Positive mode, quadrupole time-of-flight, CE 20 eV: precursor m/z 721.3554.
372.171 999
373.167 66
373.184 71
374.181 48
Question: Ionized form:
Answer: [2M+Na]+
Question: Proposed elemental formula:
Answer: C18H27N3O2S
